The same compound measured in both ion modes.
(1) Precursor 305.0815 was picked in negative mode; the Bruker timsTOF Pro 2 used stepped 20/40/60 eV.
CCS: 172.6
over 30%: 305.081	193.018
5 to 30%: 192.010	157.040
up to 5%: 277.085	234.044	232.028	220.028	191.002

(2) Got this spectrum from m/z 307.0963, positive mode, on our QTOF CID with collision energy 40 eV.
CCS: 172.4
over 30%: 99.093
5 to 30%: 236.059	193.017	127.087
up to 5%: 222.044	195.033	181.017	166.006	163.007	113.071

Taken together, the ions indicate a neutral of 306.0888 from 305.0815 as [M-H]-, 306.0890 from 307.0963 as [M+H]+.
1. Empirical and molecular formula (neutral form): C14H15ClN4O2
2. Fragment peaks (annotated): from the [M+H]+ precursor, 236.059 C11H11ClN3O+, 193.017 C9H6ClN2O+, 127.087 C6H11N2O+, 113.071 C5H9N2O+, 99.093 C5H11N2+
3. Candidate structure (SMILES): CN1CCN(Cc2nc3ccc(Cl)cc3c(=O)[nH]2)CC1=O
4. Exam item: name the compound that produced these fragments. 6-chloro-2-[(4-methyl-3-oxopiperazin-1-yl)methyl]-3,4-dihydroquinazolin-4-one
